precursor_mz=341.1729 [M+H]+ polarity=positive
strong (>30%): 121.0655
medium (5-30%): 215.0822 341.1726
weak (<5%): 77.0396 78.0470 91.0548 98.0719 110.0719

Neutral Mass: 340.1648
Formula: C17H20N6O2
Precursor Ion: C17H21N6O2+
Smiles: COc1ccc(Cn2cc(C(=O)NCc3nnc(C)n3C)cn2)cc1
Name: N-[(4,5-dimethyl-4H-1,2,4-triazol-3-yl)methyl]-1-[(4-methoxyphenyl)methyl]-1H-pyrazole-4-carboxamide
Instrument: Bruker timsTOF Pro 2
Collision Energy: 20/40/60 eV combined
Ccs: 193.3
